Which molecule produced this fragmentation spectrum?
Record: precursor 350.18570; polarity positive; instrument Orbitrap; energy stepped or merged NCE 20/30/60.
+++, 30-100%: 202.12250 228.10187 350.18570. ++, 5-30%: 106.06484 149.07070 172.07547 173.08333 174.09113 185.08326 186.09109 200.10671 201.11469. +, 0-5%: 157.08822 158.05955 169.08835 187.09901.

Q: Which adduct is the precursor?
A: [M+H]+
Q: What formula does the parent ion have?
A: C21H24N3O2+
Q: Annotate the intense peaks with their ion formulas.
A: 228.10187 C14H14NO2+, 202.12250 C13H16NO+, 106.06484 C7H8N+
Q: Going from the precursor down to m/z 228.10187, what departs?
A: C7H10N2
Q: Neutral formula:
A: C21H23N3O2
Q: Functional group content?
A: amide; methoxy; benzene ring; pyridine
Q: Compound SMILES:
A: CCn1cc(-c2ccc(OC)cc2)cc1C(=O)NC(C)c1cccnc1
Q: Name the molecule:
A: 1-ETHYL-4-(4-METHOXYPHENYL)-N-[1-(PYRIDIN-3-YL)ETHYL]-1H-PYRROLE-2-CARBOXAMIDE
